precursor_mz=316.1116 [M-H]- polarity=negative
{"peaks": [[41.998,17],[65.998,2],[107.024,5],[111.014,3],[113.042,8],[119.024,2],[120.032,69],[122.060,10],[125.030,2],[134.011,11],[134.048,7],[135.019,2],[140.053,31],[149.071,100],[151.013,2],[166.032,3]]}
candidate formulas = C13H17F2N3O4 (+0.5 ppm), C11H19F4N3OS (+1.2 ppm), C16H19N3O2S (-2.9 ppm), C13H21Cl2N5 (+4.7 ppm), C14H18F3N3S (+4.8 ppm); 25 CHNOPSFCl formulas within 5 ppm
formula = C16H19N3O2S
fragments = 149.071 C8H9N2O-, 140.053 C7H10NS-, 134.048 C7H6N2O-, 122.060 C7H8NO-, 41.998 CNO-
smiles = O=C(N)c1c(NC(=O)Nc2ccc(C)cc2)sc(C)c1CC
name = 4-ethyl-5-methyl-2-[(4-toluidinocarbonyl)amino]thiophene-3-carboxamide
instrument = Orbitrap ID-X
collision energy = 60% (normalized)
